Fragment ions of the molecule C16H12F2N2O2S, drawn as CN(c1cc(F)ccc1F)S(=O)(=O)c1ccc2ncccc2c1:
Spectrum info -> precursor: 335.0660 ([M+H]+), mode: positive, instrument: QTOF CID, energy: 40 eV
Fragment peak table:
INTENSE [> 30 %]	129.058
MODERATE [5–30 %]	142.047 / 143.055
FAINT [≤ 5 %]	128.050
Collision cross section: 173.4
